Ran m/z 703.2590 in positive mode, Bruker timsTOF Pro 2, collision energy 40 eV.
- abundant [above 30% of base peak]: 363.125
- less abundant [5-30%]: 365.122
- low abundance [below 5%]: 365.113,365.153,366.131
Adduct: [2M+Na]+
Neutral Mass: 340.1354
Formula: C17H22ClFN2O2
